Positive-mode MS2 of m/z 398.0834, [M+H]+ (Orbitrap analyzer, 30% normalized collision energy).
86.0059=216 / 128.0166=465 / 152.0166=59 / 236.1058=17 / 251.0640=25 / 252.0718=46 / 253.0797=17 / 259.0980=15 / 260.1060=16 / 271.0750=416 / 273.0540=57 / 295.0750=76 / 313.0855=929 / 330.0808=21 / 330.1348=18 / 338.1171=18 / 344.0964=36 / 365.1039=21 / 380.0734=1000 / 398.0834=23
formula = C19H16ClN5OS
fragments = 380.0734 C19H15ClN5S+; 313.0855 C16H14ClN4O+; 271.0750 C14H12ClN4+; 128.0166 C5H6NOS+; 86.0059 C3H4NS+
rdbe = 14
smiles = CC(O)(C#Cc1ccc2c(c1)N(c1nc(N)ncc1Cl)CC2)c1nccs1
